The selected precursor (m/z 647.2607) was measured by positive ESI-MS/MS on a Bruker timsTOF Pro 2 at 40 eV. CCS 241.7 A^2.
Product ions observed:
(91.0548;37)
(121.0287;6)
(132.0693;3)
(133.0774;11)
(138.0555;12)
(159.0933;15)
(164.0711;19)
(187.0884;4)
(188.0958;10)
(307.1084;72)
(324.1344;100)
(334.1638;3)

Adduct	[2M+H]+
Formula	C18H17N3O3
Smiles	CC(Oc1ccc(C(N)=O)cc1)c1nc(Cc2ccccc2)no1
